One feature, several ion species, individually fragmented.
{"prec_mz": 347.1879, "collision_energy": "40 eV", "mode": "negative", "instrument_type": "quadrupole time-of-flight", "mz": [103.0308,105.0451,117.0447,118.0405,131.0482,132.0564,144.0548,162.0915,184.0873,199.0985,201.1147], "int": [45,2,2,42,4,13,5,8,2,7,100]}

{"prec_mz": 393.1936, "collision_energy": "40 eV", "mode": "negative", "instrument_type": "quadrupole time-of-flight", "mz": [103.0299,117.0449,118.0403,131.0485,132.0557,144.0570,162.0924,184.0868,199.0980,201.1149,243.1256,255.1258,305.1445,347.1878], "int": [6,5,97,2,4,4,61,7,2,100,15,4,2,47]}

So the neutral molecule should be 348.1952 from 347.1879 as [M-H]-, 348.1954 from 393.1936 as [M+HCOO]-.
formula: C21H24N4O
fragments: from the [M+HCOO]- precursor, 347.1878 C21H23N4O-, 243.1256 C13H15N4O-, 201.1149 C11H13N4-, 162.0924 C10H12NO-, 118.0403 C6H4N3-
smiles: N#Cc1ccc(NCC2CCCN2C(=O)CCCc2ccccc2)cn1
